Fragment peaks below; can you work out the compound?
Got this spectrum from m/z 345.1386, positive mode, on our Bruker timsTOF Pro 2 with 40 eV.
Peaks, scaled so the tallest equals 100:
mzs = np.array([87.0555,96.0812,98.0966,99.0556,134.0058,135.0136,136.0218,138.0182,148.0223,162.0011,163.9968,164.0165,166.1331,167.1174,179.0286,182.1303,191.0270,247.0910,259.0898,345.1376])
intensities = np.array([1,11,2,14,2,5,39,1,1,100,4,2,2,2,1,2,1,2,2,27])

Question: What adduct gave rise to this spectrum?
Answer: [M+H]+
Question: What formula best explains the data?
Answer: C17H20N4O2S
Question: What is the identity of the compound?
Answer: 1-[(1-{thieno[2,3-c]pyridine-2-carbonyl}piperidin-4-yl)methyl]imidazolidin-2-one
Question: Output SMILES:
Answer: O=C1NCCN1CC1CCN(C(=O)c2cc3ccncc3s2)CC1
